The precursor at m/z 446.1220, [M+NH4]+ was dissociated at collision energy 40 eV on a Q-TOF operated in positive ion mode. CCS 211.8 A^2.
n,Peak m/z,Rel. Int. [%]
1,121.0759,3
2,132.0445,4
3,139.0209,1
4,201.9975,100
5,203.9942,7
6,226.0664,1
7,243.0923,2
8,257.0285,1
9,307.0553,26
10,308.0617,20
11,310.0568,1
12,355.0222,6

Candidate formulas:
C18H21FN2O5S2 (+1.4 ppm), C26H15ClF2N2 (-2.4 ppm), C13H18F6N2O5S (+9.6 ppm); 305 CHNOPSFCl formulas within 10 ppm
What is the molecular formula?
C18H21FN2O5S2
Candidate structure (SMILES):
CC(C)(C)S(=O)(=O)Cc1cccc(NC(=O)c2ccc(S(N)(=O)=O)c(F)c2)c1
